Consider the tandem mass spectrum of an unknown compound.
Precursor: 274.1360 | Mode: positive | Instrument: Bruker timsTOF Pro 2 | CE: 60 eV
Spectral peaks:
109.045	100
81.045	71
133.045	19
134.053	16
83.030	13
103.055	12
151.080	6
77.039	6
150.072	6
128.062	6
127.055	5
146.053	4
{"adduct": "[M+H]+", "neutral_mass": "273.1277", "formula": "C15H16FN3O", "rdbe": "9", "groups": "amide; benzene ring; pyrazole; aryl fluoride", "smiles": "C1(NC(=O)Cc2ccn[nH]2)CC1(C)c1ccc(F)cc1"}
